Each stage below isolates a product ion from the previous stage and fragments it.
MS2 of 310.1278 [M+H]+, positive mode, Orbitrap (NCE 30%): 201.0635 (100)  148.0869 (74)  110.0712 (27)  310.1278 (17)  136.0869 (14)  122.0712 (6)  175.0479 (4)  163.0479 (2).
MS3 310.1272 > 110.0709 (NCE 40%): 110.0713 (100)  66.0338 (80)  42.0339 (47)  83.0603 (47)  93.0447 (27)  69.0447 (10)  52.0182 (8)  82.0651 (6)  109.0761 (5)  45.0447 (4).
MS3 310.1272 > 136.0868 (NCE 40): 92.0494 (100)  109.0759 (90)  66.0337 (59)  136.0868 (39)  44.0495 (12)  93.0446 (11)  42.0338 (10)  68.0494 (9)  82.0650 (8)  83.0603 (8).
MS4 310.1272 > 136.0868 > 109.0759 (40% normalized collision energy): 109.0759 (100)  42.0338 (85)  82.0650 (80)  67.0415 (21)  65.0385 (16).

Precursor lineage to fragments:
C14H15F3N5+ -(C9H7F3N2)-> C5H8N3+
C14H15F3N5+ -(C7H5F3N2)-> C7H10N3+ -(CHN)-> C6H9N2+
Question: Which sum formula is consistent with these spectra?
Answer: C14H14F3N5
Question: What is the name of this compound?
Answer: 6-methyl-N-{1-[4-(trifluoromethyl)pyridin-2-yl]azetidin-3-yl}pyrimidin-4-amine
Question: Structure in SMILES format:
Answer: Cc1cc(NC2CN(c3cc(C(F)(F)F)ccn3)C2)ncn1
